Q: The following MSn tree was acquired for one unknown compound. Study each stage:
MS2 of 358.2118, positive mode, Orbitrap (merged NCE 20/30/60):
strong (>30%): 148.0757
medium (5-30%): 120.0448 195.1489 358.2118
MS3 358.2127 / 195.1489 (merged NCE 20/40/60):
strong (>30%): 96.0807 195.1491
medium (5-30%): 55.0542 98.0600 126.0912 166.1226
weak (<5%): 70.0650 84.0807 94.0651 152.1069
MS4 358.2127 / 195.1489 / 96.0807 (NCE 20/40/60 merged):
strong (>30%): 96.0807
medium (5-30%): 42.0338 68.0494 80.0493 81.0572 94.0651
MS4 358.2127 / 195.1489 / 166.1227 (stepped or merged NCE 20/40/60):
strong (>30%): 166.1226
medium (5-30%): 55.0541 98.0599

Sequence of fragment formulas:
C20H28N3O3+, minus C9H9NO2 gives C11H19N2O+, minus C5H9NO gives C6H10N+
C20H28N3O3+, minus C9H9NO2 gives C11H19N2O+, minus CH3N gives C10H16NO+
{"adduct": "[M+H]+", "formula": "C20H27N3O3", "smiles": "O=C(CN1CCOc2ccccc21)N1CCC(C(=O)N2CCCC2)CC1"}
